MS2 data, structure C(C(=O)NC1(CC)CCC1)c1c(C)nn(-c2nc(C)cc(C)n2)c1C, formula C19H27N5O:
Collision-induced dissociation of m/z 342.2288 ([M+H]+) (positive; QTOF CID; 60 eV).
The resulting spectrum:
dominant (over 30%): 215.1300 [C12H15N4+], 174.1032 [C10H12N3+]
intermediate (5 to 30%): 243.1252 [C13H15N4O+], 201.1141 [C11H13N4+], 200.1062, 199.1016, 198.1034 [C12H12N3+], 188.1191 [C11H14N3+], 160.0890, 133.0769, 107.0610 [C6H7N2+]
minor (up to 5%): 187.1236, 173.1077, 159.0791, 158.0733, 147.0897, 124.0876 [C6H10N3+], 108.0683 [C6H8N2+]
CCS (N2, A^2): 192.3
